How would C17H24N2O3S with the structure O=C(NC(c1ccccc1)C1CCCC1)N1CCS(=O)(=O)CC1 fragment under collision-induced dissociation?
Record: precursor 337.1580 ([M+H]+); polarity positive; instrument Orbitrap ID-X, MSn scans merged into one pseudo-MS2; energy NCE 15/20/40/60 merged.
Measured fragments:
# mass,height,assignment
55.0542,2,C4H7+
56.0494,10,C3H6N+
63.0229,2,
65.0385,18,
78.9847,3,CH3O2S+
81.0698,13,C6H9+
91.0541,100,C7H7+
115.0542,2,C9H7+
117.0698,4,C9H9+
136.0426,25,C4H10NO2S+
159.1169,46,C12H15+
179.0488,3,C5H11N2O3S+
337.1591,4,C17H25N2O3S+
